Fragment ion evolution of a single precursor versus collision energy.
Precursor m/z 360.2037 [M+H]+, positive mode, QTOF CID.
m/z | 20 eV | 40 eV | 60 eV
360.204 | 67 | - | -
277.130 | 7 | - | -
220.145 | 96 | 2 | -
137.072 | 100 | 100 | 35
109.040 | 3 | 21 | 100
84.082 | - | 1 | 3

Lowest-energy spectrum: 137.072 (C7H9N2O+) on top. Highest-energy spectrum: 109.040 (C5H5N2O+) on top.
- Elemental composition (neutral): C18H25N5O3
- What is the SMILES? CCn1nc(C)cc1C(=O)N1CCCCC1c1nnc(C2CCCO2)o1
- Identity: 1-(1-ethyl-3-methyl-1H-pyrazole-5-carbonyl)-2-{5-[(2R)-oxolan-2-yl]-1,3,4-oxadiazol-2-yl}piperidine
